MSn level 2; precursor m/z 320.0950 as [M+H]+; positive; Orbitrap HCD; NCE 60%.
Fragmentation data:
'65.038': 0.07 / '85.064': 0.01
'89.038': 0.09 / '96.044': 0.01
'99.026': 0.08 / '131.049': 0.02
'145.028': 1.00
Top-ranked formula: C16H17NO4S
Give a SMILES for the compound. C1CN(C(=O)c2cc3ccccc3o2)CC1SCC(=O)OC
